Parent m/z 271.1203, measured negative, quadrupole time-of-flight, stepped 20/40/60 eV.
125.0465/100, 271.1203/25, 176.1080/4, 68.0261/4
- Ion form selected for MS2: [M-H]-
- Monoisotopic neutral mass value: 272.1273
- What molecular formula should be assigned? C14H16N4O2
- Any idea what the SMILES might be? CC(C1Cc2ccccc2O1)N(C)C(=O)c1c[nH]nn1
